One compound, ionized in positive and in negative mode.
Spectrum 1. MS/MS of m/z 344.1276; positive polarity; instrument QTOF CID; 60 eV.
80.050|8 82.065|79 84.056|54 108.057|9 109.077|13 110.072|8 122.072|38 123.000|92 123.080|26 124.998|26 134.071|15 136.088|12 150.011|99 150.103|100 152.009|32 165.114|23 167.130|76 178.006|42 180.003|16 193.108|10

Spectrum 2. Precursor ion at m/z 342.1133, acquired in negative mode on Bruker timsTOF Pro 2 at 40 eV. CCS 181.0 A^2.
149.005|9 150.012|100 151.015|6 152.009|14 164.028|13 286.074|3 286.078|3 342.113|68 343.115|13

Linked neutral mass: 343.1203 from 344.1276 as [M+H]+; 343.1206 from 342.1133 as [M-H]-
Determine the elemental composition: C17H18ClN5O
Give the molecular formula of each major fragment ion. from the [M-H]- precursor, 150.012 C8H5ClN-; 149.005 C8H4ClN-
Compound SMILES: Cn1cnnc1C1CCN(C(=O)c2[nH]c3ccccc3c2Cl)CC1
